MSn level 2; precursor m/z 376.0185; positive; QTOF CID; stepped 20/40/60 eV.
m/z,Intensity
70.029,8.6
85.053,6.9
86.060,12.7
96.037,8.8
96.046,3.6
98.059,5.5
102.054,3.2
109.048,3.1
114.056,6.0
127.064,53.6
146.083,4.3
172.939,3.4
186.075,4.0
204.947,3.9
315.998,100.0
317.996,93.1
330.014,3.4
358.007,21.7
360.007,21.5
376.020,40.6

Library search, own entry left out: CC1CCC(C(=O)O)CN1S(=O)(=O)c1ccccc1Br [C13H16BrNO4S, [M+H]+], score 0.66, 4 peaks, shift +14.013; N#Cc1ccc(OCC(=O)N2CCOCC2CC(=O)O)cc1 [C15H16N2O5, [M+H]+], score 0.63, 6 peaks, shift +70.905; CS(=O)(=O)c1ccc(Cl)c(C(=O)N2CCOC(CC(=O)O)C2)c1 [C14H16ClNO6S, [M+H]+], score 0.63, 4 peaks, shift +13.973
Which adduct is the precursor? [M+H]+
Suggest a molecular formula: C14H15BrFNO5
PRECURSOR_FORMULA: C14H16BrFNO5+
Formula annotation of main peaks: 358.007 C14H14BrFNO4+; 315.998 C12H12BrFNO3+; 127.064 C6H9NO2+; 96.037 C6H5F+; 86.060 C4H8NO+
Molecular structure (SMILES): O=C(O)CC1CN(C(=O)COc2ccc(Br)cc2F)CCO1
